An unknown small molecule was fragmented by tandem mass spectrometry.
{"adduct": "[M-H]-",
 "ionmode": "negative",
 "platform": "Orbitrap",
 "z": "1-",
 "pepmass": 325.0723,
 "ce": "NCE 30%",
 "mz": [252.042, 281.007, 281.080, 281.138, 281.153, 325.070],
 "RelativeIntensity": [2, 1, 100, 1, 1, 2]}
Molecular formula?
C18H14O6
Structure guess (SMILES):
c12c(cc(C(=O)O)c(CCC)c1O)C(=O)c1cccc(O)c1C2=O
